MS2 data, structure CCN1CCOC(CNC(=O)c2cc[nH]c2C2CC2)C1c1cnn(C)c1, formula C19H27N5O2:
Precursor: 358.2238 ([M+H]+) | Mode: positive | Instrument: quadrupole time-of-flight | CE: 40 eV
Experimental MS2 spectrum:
'72.0813' '28.5' [C4H10N+]; '77.0392' '4.9' [C6H5+]; '79.0548' '8.2'; '95.0608' '28.2' [C5H7N2+]; '106.0657' '100.0' [C7H8N+]; '109.0764' '25.7' [C6H9N2+]; '125.0714' '49.9' [C6H9N2O+]; '126.0922' '12.8' [C7H12NO+]; '134.0605' '90.3' [C8H8NO+]; '137.1077' '5.8' [C8H13N2+]; '196.1449' '31.2' [C10H18N3O+]; '208.1451' '13.2' [C11H18N3O+]
